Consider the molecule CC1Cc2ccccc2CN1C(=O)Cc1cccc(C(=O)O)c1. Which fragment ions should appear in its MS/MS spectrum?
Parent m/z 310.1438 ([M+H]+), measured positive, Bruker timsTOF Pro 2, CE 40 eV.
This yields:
91.055 | 70; 115.055 | 4; 116.062 | 12; 119.050 | 36; 119.086 | 7; 128.063 | 2; 129.071 | 17; 131.086 | 51;
135.045 | 49; 146.097 | 100; 148.113 | 11; 292.134 | 9
Collision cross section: 177.2
